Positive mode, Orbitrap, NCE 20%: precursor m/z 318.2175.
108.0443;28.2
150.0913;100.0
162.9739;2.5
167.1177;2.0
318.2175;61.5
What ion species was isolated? [M+H]+
Neutral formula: C18H27N3O2
What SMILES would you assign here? c1(OCCC)ccc(CN2CCC(NC(=O)C3CCC3)C2)cn1
Proper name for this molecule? N-{1-[(6-PROPOXYPYRIDIN-3-YL)METHYL]PYRROLIDIN-3-YL}CYCLOBUTANECARBOXAMIDE
